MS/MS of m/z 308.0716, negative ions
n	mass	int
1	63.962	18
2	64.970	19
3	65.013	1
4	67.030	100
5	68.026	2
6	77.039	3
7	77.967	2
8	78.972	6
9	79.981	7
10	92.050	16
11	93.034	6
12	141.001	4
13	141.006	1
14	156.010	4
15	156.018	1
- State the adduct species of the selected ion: [M-H]-
- Formula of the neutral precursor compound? C13H15N3O4S
- Label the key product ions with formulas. 67.030 C3H3N2-; 64.970 HO2S-; 63.962 O2S-
- Which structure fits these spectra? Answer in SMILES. O=C(O)c1cccc(S(=O)(=O)NCCCn2cccn2)c1
- What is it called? 3-{[3-(1H-pyrazol-1-yl)propyl]sulfamoyl}benzoic acid
- MS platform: Bruker timsTOF Pro 2
- Energy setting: 60 eV
- CCS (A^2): 165.8
